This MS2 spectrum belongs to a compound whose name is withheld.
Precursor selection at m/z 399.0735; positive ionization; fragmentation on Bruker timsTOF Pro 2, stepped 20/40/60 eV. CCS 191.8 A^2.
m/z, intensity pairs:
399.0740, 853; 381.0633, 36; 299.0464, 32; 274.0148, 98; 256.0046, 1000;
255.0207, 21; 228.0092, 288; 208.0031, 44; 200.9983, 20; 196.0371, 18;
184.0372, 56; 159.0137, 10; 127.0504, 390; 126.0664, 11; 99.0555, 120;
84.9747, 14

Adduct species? [M+H]+
Which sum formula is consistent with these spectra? C16H13F3N4O3S
What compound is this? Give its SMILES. c1cc(-c2nc(C(=O)NCCN3C(=O)CNC3=O)cs2)cc(C(F)(F)F)c1
